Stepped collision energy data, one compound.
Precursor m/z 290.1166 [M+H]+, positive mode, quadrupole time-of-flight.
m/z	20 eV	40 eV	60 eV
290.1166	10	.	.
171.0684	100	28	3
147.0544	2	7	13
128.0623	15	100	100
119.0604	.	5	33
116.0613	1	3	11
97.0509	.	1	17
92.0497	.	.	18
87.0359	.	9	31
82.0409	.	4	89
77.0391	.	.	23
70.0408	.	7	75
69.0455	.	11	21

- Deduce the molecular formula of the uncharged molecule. C12H12FN7O
- Best-matching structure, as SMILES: O=c1n(Cc2ncnn2CCF)nnn1-c1ccccc1
